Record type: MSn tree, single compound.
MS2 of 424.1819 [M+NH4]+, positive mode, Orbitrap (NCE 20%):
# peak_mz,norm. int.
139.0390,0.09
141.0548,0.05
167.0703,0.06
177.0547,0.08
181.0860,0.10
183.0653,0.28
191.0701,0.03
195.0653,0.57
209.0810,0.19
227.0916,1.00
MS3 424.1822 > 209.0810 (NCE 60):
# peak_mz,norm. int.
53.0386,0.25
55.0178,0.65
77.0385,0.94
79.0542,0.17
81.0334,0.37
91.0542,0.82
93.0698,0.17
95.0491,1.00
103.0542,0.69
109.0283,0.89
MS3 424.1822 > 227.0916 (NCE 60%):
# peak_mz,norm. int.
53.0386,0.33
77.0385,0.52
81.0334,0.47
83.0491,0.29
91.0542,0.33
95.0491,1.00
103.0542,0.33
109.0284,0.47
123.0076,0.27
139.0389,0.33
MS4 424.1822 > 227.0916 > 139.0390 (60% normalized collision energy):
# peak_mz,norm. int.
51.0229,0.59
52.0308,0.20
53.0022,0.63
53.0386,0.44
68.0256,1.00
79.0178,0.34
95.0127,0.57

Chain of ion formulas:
C17H30NO11+ -(C6H17NO7)-> C11H13O4+
C17H30NO11+ -(C6H15NO6)-> C11H15O5+ -(C4H8O2)-> C7H7O3+
1. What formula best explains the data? C17H26O11
2. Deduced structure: COC(=O)C1=COC(OC2OC(CO)C(O)C(O)C2O)C2C(C)OC(O)CC12
3. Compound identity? Morroniside
